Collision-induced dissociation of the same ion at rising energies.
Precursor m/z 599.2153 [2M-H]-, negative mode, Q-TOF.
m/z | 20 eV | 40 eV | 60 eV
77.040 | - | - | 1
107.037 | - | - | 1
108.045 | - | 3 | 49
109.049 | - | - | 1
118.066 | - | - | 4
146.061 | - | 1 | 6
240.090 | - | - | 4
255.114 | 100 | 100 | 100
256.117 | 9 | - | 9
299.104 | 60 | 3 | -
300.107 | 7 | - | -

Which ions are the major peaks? 299.104 C16H15N2O4-; 255.114 C15H15N2O2-; 108.045 C6H6NO-. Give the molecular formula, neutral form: C16H16N2O4. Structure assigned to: 2-[(1-methyl-6-oxo-1,6-dihydropyridin-3-yl)formamido]-2-phenylpropanoic acid. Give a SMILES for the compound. Cn1cc(C(=O)NC(C)(C(=O)O)c2ccccc2)ccc1=O.
